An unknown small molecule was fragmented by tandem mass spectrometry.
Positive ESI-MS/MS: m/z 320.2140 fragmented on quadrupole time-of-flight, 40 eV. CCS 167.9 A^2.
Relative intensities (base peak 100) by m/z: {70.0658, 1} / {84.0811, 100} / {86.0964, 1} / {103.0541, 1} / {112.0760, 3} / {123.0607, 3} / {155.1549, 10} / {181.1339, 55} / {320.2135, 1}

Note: [M+H]+ assumed; M = 320.2140 - 1.0073 = 319.2067 Da.
Mass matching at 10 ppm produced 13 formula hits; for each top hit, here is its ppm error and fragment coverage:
C15H27F2N3O2 -1.3 ppm, 98%
C18H26FN3O +2.3 ppm, 100%
C10H25N9O3 -4.1 ppm, 98%
Taking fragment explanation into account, C18H26FN3O ranks highest (+2.3 ppm; RDBE 7).
Subformula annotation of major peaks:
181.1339 C10H17N2O+, loss of C8H10FN
155.1549 C9H19N2+, loss of C9H8FNO
123.0607 C8H8F+, loss of C10H19N3O
112.0760 C6H10NO+, loss of C12H17FN2
84.0811 C5H10N+, loss of C13H17FN2O
Conclusion: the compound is O=C(NCCc1cccc(F)c1)N1CCC(CN2CCCC2)C1, formula C18H26FN3O.
